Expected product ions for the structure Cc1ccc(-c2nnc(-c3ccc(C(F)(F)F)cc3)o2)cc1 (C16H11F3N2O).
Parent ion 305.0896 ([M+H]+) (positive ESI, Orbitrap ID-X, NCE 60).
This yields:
major | 119.0493
moderate | 91.0543 [C7H7+]; 109.0649; 119.0603 [C7H7N2+]; 145.0263 [C7H4F3+]; 173.0214; 262.0847
minor | 65.0386; 118.0653
